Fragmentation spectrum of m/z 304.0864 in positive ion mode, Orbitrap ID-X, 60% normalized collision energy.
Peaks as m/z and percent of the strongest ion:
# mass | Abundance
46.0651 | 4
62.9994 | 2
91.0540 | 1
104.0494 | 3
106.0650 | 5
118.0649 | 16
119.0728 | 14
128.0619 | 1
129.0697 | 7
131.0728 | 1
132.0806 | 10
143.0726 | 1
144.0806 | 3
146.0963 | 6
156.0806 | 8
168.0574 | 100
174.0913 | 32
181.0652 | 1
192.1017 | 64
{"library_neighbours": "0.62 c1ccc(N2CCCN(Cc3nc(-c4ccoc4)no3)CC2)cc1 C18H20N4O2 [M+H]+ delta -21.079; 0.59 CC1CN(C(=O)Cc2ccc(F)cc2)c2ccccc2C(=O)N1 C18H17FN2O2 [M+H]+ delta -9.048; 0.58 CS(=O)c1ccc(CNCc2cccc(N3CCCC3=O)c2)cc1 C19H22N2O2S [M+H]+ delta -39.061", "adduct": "[M+H]+", "formula": "C14H19Cl2NO2", "fragments": "192.1017 C11H14NO2+; 174.0913 C11H12NO+; 168.0574 C9H11ClN+; 119.0728 C8H9N+; 118.0649 C8H8N+", "class": "Organic nitrogen compounds > Organonitrogen compounds > Nitrogen mustard compounds", "groups": "carboxylic acid; aniline nitrogen; benzene ring", "smiles": "C(CCc1ccc(N(CCCl)CCCl)cc1)C(=O)O", "name": "chlorambucil"}
